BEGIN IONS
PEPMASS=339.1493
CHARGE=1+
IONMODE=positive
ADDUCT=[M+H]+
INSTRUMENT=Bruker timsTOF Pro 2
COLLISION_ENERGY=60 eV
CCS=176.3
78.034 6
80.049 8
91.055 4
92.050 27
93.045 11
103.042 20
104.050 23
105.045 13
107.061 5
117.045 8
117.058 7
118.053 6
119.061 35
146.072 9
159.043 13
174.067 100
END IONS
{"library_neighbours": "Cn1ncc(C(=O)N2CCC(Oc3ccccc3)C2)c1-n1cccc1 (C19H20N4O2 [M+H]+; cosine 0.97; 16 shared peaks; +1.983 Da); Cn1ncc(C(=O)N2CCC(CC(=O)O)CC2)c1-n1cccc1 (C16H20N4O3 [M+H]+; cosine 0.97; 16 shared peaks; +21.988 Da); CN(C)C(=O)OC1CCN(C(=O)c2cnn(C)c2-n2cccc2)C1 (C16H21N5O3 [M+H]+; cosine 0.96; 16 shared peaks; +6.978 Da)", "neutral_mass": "338.1413", "formula": "C15H22N4O3S", "precursor_ion": "C15H23N4O3S+", "groups": "amide, sulfone, pyrazole", "smiles": "Cn1ncc(C(=O)NCCS(=O)(=O)C(C)(C)C)c1-n1cccc1"}
